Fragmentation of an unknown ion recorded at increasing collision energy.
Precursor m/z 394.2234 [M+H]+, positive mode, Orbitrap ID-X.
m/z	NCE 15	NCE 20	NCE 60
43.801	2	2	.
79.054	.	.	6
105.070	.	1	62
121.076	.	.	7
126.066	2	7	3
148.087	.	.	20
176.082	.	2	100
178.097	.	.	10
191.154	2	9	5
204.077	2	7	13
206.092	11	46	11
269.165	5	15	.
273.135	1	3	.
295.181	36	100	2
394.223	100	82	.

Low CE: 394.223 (C22H28N5O2+) most intense. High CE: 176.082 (C9H10N3O+) most intense.
From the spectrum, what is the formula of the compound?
C22H27N5O2
Predicted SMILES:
Cc1nc2cc(=O)[nH]n2c(C)c1CC(=O)N1CCN(CCc2ccccc2)CC1
